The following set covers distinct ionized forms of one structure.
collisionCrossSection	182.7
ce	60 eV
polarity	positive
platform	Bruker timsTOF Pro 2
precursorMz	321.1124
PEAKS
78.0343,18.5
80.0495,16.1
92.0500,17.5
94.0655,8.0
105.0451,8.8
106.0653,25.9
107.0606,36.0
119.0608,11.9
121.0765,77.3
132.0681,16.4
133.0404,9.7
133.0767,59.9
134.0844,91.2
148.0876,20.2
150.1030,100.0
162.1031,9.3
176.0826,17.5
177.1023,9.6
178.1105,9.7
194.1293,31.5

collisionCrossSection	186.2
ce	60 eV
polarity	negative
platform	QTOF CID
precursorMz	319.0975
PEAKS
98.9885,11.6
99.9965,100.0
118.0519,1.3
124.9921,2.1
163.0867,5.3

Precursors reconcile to 320.1051 from 321.1124 as [M+H]+, 320.1048 from 319.0975 as [M-H]-.
Formula: C15H17ClN4O2
Fragments: from the [M-H]- precursor, 163.0867 C9H11N2O-; 99.9965 C4H3ClN-; 98.9885 C4H2ClN-
Smiles: O=C(NCc1ccc(N2CCOCC2)nc1)c1cc(Cl)c[nH]1
Name: 4-chloro-N-{[6-(morpholin-4-yl)pyridin-3-yl]methyl}-1H-pyrrole-2-carboxamide
